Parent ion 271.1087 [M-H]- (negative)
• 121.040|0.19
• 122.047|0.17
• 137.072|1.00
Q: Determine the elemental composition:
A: C15H16N2O3
Q: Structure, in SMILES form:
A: CC(C)c1cc(=O)n(Cc2cccc(C(=O)O)c2)cn1
Q: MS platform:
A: Bruker timsTOF Pro 2
Q: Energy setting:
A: 60 eV
Q: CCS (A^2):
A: 255.7
